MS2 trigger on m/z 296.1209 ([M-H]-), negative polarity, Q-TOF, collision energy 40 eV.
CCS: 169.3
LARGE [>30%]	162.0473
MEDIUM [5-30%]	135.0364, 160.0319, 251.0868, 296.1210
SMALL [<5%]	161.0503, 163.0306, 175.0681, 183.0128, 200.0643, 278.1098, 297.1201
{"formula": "C17H16FN3O", "name": "(3R)-3-[(6-fluoroquinazolin-4-yl)amino]-3-phenylpropan-1-ol", "smiles": "OCCC(Nc1ncnc2ccc(F)cc12)c1ccccc1"}
